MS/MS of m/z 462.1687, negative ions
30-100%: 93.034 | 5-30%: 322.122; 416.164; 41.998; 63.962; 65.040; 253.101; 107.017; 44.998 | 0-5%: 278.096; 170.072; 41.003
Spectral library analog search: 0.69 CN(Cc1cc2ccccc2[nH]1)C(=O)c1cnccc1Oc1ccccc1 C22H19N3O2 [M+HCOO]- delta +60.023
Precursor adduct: [M+HCOO]-
Neutral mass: 417.1722
So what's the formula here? C21H27N3O4S
Which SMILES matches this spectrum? CCCS(=O)(=O)N1CCc2ccc(NC(=O)NCCOc3ccccc3)cc2C1
Instrument: Orbitrap ID-X, MSn scans merged into one pseudo-MS2
Collision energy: stepped or merged NCE 15/20/40/60
